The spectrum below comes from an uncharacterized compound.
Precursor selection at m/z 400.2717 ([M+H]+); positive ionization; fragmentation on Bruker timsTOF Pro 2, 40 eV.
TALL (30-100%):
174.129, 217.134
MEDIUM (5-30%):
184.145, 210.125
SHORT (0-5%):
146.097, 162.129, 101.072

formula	C22H33N5O2
smiles	O=C(NCc1ccccc1N1CCCCC1)N1CCC(N2CCCNC2=O)CC1
name	4-(2-oxo-1,3-diazinan-1-yl)-N-{[2-(piperidin-1-yl)phenyl]methyl}piperidine-1-carboxamide
